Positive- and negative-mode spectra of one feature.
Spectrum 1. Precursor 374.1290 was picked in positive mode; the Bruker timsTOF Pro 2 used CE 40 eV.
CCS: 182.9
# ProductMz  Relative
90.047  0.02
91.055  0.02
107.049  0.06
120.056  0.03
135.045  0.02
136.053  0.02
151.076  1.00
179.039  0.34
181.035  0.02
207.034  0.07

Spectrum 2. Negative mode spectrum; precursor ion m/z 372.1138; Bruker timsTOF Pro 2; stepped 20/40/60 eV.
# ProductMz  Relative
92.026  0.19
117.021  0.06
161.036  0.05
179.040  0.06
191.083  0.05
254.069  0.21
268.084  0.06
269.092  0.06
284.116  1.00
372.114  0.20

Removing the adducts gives 373.1217 from 374.1290 as [M+H]+; 373.1211 from 372.1138 as [M-H]-.
{"formula": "C17H19N5O3S", "fragments": "from the [M-H]- precursor, 179.040 C7H7N4S-, 117.021 C5HN4-, 92.026 C4H2N3-", "smiles": "COc1ccc(CNC(=O)C(C)Sc2ncc(C#N)c(N)n2)cc1OC", "name": "2-[(4-amino-5-cyanopyrimidin-2-yl)sulfanyl]-N-[(3,4-dimethoxyphenyl)methyl]propanamide"}
